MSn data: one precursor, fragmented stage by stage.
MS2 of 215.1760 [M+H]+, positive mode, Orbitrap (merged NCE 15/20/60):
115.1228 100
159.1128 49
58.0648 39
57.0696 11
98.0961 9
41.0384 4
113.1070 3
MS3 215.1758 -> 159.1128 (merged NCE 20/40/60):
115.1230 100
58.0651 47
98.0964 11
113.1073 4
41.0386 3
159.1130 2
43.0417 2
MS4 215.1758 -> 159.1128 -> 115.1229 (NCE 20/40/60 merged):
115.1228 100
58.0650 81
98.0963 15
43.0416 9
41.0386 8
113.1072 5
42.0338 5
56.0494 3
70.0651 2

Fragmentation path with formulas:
C11H23N2O2+ -(C4H8)-> C7H15N2O2+ -(CO2)-> C6H15N2+
Question: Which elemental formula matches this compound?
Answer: C11H22N2O2
Question: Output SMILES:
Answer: CC1CN(C(=O)OC(C)(C)C)C(C)CN1
